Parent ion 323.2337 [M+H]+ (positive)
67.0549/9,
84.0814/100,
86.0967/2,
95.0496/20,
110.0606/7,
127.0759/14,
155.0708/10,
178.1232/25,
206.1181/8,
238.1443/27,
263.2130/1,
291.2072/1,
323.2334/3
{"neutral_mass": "322.2256", "candidate_formulas": "C18H30N2O3 (+2.4 ppm), C17H35ClO3 (-3.3 ppm), C11H27FN8O2 (+7.2 ppm), C15H34N2O3S (-8.0 ppm), C13H28F2N6O (-8.8 ppm); 14 CHNOPSFCl formulas within 10 ppm", "formula": "C18H30N2O3", "fragments": "238.1443 C13H20NO3+; 178.1232 C11H16NO+; 84.0814 C5H10N+", "name": "methyl 2-{[1,3'-bipiperidine]-1'-carbonyl}cyclopentane-1-carboxylate", "smiles": "COC(=O)C1CCCC1C(=O)N1CCCC(N2CCCCC2)C1", "instrument": "Bruker timsTOF Pro 2", "collision_energy": "40 eV", "ccs": "174.1"}
